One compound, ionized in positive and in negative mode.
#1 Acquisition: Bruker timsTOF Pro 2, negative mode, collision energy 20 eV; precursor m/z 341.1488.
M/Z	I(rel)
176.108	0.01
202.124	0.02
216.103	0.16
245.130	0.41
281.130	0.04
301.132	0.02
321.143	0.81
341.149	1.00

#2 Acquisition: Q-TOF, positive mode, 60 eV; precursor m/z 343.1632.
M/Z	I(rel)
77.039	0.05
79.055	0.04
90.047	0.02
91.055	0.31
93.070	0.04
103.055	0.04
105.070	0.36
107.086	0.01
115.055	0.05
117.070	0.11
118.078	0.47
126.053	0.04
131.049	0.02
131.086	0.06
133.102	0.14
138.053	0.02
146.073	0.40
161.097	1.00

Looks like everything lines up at 342.1561 from 341.1488 as [M-H]-; 342.1559 from 343.1632 as [M+H]+ neutral.
- Proposed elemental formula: C17H21F3N2O2
- Main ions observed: from the [M+H]+ precursor, 146.073 C10H10O+, 131.086 C10H11+, 118.078 C9H10+, 117.070 C9H9+, 77.039 C6H5+
- Give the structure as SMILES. CC(C)(C)c1ccc(C(=O)NCC(=O)N2CC(C(F)(F)F)C2)cc1
